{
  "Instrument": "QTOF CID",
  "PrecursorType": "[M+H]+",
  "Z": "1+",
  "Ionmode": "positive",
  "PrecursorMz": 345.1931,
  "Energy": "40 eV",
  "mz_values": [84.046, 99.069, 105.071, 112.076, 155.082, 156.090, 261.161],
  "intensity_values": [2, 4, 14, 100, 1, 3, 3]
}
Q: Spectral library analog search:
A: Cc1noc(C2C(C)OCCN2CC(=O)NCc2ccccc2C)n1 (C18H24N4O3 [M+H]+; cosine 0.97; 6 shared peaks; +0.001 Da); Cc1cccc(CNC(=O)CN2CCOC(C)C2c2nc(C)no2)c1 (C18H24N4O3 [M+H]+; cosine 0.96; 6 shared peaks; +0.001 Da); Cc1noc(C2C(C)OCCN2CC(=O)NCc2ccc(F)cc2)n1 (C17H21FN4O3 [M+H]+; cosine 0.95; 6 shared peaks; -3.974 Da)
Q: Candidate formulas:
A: C18H24N4O3 (+2.9 ppm), C12H25N8O2P (+5.9 ppm), C13H24F4N4O2 (+6.6 ppm), C11H29N4O6P (+9.7 ppm); 42 CHNOPSFCl formulas within 10 ppm
Q: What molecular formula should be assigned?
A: C18H24N4O3
Q: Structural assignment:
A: Cc1ccc(CNC(=O)CN2CCOC(C)C2c2nc(C)no2)cc1
